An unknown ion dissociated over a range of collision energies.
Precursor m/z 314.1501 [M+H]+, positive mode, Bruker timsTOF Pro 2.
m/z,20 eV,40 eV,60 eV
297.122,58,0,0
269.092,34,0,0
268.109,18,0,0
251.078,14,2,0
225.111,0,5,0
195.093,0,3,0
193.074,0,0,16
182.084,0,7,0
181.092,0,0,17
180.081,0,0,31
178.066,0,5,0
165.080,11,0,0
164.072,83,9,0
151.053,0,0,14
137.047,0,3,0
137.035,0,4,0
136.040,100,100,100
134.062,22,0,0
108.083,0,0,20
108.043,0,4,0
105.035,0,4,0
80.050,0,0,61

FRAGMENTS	269.092 C15H13N2O3+; 268.109 C15H14N3O2+; 165.080 C9H11NO2+; 164.072 C9H10NO2+; 136.040 C7H6NO2+; 134.062 C8H8NO+; 108.083 C7H10N+; 80.050 C5H6N+
FORMULA	C17H19N3O3
SMILES	CCOc1nc(C)ccc1C(=O)Nc1cc(C(N)=O)ccc1C
NAME	N-(5-carbamoyl-2-methylphenyl)-2-ethoxy-6-methylpyridine-3-carboxamide
